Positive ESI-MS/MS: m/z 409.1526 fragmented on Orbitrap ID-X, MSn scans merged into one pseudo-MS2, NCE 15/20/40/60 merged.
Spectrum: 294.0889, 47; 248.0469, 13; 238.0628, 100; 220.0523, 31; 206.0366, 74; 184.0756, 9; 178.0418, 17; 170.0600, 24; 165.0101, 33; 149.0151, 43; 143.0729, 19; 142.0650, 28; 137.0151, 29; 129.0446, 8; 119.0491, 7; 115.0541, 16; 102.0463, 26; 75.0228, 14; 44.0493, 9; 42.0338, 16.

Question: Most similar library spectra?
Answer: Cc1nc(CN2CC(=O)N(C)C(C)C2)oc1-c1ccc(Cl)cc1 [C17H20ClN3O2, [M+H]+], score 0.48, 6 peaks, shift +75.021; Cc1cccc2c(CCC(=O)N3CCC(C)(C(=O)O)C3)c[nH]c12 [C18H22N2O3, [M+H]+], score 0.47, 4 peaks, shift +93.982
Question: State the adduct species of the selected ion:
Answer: [M+H]+
Question: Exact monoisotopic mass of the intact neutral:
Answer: 408.1452
Question: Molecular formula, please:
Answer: C20H25ClN2O5
Question: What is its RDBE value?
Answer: 9
Question: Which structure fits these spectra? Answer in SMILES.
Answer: C(C)OC(=O)C1=C(COCCN)NC(C)=C(C(=O)OC)C1c1ccccc1Cl
Question: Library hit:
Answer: Levamlodipine
